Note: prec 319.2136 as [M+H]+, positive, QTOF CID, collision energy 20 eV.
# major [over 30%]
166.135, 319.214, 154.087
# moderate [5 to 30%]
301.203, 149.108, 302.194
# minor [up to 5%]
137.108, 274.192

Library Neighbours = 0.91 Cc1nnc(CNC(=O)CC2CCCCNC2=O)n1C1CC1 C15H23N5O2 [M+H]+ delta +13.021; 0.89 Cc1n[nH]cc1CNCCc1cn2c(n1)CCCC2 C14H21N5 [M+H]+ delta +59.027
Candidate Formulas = C14H27FN4O3 (-1.2 ppm), C17H26N4O2 (+2.3 ppm), C15H31N2O3P (-2.8 ppm), C17H34OS2 (+3.8 ppm), C12H24F2N8 (-9.0 ppm); 13 CHNOPSFCl formulas within 10 ppm
Formula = C17H26N4O2
Fragments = 301.203 C17H25N4O+, 274.192 C16H24N3O+, 166.135 C9H16N3+, 154.087 C8H12NO2+, 149.108 C9H13N2+, 137.108 C8H13N2+
Smiles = CC1(C)Cc2[nH]ncc2CN(C(=O)CCC2(C)CCC(=O)N2)C1
